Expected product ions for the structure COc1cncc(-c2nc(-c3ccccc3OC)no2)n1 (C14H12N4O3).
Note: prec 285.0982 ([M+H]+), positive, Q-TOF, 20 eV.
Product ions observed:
s 30-100% at m/z 109.0404 [C5H5N2O+] 137.0351.
m 5-30% at m/z 127.0508.
w 0-5% at m/z 285.0990 [C14H13N4O3+].
CCS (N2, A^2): 158.4
